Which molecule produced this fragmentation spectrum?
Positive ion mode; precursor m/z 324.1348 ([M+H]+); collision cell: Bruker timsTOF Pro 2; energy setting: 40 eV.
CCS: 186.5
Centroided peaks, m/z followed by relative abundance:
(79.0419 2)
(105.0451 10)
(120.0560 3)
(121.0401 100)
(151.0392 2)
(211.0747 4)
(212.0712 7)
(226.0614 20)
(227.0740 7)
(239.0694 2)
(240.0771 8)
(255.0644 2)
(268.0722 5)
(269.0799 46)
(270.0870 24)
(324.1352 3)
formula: C18H17N3O3
groups: methoxy, benzene ring, pyridine
smiles: COc1ccc(-c2nc(-c3ccncc3)no2)c(OCC2CC2)c1
